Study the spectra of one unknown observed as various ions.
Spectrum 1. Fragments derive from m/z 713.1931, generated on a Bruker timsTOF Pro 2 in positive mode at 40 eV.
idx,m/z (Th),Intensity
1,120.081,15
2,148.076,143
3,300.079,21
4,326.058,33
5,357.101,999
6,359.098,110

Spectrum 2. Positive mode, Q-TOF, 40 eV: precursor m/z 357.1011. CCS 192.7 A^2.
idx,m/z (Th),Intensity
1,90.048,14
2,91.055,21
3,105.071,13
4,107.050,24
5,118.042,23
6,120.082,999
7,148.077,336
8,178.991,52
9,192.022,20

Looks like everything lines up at 356.0929 from 713.1931 as [2M+H]+; 356.0938 from 357.1011 as [M+H]+ neutral.
1. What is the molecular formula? C19H17ClN2O3
2. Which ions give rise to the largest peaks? from the [2M+H]+ precursor, 357.101 C19H18ClN2O3+, 326.058 C18H13ClNO3+, 148.076 C9H10NO+
3. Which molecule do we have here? 5-chloro-N-methyl-N-{[4-(methylcarbamoyl)phenyl]methyl}-1-benzofuran-2-carboxamide
4. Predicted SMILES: CNC(=O)c1ccc(CN(C)C(=O)c2cc3cc(Cl)ccc3o2)cc1
